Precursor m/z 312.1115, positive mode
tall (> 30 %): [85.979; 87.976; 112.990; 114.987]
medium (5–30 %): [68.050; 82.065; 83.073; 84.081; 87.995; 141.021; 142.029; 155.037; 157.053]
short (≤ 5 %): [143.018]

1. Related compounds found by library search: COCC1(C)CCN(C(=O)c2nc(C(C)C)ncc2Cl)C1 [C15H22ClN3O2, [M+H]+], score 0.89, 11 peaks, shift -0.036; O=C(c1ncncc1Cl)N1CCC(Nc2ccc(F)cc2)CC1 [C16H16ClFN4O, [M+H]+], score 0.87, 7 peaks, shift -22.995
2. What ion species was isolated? [M+H]+
3. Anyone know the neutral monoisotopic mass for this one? 311.1037
4. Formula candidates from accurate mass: C15H13F4N3 (-1.1 ppm), C11H21NO7S (+1.1 ppm), C14H18ClN3O3 (+1.8 ppm), C12H17N5O3S (-3.2 ppm); 40 CHNOPSFCl formulas within 10 ppm
5. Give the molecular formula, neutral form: C14H18ClN3O3
6. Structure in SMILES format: CC(C)c1ncc(Cl)c(C(=O)N2CCC(C)(C(=O)O)C2)n1
7. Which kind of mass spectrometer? Bruker timsTOF Pro 2
8. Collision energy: 60 eV
9. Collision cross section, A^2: 167.3
